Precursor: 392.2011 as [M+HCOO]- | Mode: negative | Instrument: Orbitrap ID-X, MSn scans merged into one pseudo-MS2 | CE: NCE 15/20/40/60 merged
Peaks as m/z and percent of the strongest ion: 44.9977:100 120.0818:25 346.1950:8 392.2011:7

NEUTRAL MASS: 347.2031
CANDIDATE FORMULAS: C19H29N3OS (-0.7 ppm), C17H31FNO3P (+1.0 ppm), C14H24F3N7 (-4.7 ppm); 14 CHNOPSFCl formulas within 5 ppm
FORMULA: C19H29N3OS
SMILES: Cc1ccc(NC(=O)NCC2CCN(C3CCSC3)CC2)cc1C
